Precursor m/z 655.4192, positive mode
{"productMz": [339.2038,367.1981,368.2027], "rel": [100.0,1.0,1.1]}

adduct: [2M+Na]+
formula: C19H28N2O2
fragments: 339.2038 C19H28N2NaO2+
instrument: Bruker timsTOF Pro 2
collision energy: 40 eV
ccs: 263.6
